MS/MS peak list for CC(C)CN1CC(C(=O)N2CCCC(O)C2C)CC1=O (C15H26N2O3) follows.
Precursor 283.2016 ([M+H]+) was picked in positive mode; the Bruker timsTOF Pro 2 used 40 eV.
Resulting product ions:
81.070 <24>
84.044 <10>
86.097 <100>
98.097 <57>
100.039 <9>
116.107 <13>
180.101 <9>
198.112 <10>
CCS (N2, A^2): 171.3
